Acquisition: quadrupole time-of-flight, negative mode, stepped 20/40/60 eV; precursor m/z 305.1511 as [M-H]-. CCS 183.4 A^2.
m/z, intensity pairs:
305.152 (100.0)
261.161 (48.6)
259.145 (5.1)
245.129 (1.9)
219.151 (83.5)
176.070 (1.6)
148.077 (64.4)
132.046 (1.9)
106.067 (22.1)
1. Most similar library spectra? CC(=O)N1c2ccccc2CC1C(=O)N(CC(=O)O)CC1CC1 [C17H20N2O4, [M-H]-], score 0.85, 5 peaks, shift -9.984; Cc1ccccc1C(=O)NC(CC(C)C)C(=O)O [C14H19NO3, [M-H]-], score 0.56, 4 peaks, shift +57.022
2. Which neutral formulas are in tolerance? C16H22N2O4 (+1.4 ppm), C10H23N6O3P (+4.7 ppm), C16H25ClF2O (+7.1 ppm), C7H21F3N8S (+7.1 ppm), C16H22F4O (-7.5 ppm); 24 CHNOPSFCl formulas within 10 ppm
3. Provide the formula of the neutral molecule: C16H22N2O4
4. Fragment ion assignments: 261.161 C15H21N2O2-, 259.145 C15H19N2O2-, 219.151 C13H19N2O-, 148.077 C9H10NO-, 106.067 C7H8N-
5. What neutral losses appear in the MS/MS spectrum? CO2 (carbon dioxide) to 261.161; CH2O2 (formic acid (or H2O + CO)) to 259.145
6. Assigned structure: CCCCC(NC(=O)c1cc(NC(C)=O)ccc1C)C(=O)O
7. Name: (2S)-2-[(5-acetamido-2-methylphenyl)formamido]hexanoic acid
